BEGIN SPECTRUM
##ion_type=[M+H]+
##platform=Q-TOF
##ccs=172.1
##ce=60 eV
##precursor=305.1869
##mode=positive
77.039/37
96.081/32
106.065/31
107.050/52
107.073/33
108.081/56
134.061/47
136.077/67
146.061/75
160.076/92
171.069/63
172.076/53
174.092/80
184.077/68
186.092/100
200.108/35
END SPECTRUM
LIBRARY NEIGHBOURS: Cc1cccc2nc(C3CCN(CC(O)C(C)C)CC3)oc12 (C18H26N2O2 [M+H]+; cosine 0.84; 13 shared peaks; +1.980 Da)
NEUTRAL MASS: 304.1787
FORMULA: C17H24N2O3
PRECURSOR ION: C17H25N2O3+
DIAGNOSTIC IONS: 77.039 = phenyl
RDBE: 7
GROUPS: methoxy; tertiary amine; benzene ring; piperidine
SMILES: c1(C)cccc2nc(C3CCN(CC(OC)OC)CC3)oc12
